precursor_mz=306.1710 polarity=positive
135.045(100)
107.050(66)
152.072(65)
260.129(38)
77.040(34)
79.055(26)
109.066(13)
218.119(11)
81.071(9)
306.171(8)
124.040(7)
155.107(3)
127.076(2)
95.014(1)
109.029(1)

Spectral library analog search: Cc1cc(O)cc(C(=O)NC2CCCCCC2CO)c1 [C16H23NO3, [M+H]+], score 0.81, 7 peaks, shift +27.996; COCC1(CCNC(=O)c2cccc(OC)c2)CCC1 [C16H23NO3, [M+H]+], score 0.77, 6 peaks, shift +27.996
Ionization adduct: [M+H]+
Which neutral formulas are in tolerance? C15H28FNS2 (-3.3 ppm), C17H23NO4 (+3.3 ppm), C15H20FN5O (-4.8 ppm), C18H24FNS (+7.8 ppm), C12H21F2N5O2 (-8.5 ppm); 18 CHNOPSFCl formulas within 10 ppm
Molecular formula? C17H23NO4
Which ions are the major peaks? 260.129 C15H18NO3+, 152.072 C8H10NO2+, 135.045 C8H7O2+, 107.050 C7H7O+, 77.040 C6H5+
In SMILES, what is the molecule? CCOC(=O)CC1(NC(=O)c2ccoc2C2CC2)CCCC1
Assigned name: ethyl 2-[1-(2-cyclopropylfuran-3-amido)cyclopentyl]acetate
Which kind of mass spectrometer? Bruker timsTOF Pro 2
Collision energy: 20/40/60 eV combined
Collision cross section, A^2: 173.4
